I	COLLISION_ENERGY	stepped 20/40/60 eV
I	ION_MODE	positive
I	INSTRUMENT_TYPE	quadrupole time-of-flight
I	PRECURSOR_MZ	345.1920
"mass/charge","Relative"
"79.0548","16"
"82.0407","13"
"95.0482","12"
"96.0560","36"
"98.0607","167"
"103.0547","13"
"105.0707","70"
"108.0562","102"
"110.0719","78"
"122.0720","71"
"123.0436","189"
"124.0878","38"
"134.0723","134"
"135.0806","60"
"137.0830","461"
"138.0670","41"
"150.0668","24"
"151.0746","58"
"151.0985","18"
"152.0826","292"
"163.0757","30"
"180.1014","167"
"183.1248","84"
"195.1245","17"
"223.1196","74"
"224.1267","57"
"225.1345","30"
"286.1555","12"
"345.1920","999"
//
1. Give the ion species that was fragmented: [M+H]+
2. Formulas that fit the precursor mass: C18H24N4O3 (-0.3 ppm), C17H32Cl2F2 (-0.5 ppm), C13H25ClN8O (+2.1 ppm), C17H29ClN2O3 (-5.7 ppm); 43 CHNOPSFCl formulas within 10 ppm
3. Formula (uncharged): C18H24N4O3
4. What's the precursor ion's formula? C18H25N4O3+
5. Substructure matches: amide, benzene ring
6. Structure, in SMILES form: Cc1cccc(C)c1OCC(=O)N(C)CC1OCCC1c1ncn[nH]1
7. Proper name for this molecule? 2-(2,6-dimethylphenoxy)-N-methyl-N-{[(2S,3S)-3-(1H-1,2,4-triazol-5-yl)oxolan-2-yl]methyl}acetamide
